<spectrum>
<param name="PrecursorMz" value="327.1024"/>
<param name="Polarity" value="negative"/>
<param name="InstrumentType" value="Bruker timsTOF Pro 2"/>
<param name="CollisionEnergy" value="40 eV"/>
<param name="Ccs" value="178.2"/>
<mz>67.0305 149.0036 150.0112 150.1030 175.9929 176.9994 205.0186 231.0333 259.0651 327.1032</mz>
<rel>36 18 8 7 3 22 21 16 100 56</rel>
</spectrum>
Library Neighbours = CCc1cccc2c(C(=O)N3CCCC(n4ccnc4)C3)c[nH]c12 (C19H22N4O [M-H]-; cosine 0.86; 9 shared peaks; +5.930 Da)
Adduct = [M-H]-
Formula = C17H17ClN4O
Smiles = O=C(c1c[nH]c2cc(Cl)ccc12)N1CCCC(n2cccn2)C1
